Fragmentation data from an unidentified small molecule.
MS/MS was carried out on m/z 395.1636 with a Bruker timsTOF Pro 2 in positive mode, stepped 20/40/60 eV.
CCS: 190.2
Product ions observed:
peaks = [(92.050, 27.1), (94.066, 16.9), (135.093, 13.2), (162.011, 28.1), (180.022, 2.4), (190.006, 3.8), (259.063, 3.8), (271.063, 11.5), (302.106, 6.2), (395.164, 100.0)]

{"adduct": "[M+H]+", "precursor_ion": "C22H24ClN4O+", "fragments": "302.106 C16H17ClN3O+; 271.063 C15H12ClN2O+; 162.011 C9H5ClN+; 94.066 C6H8N+; 92.050 C6H6N+", "formula": "C22H23ClN4O", "rdbe": "13", "groups": "amide, tertiary amine, benzene ring, pyridine, pyrrolidine, aryl chloride", "smiles": "CN(Cc1cccnc1)CC1CCN(C(=O)c2ccc3ccc(Cl)cc3n2)C1"}
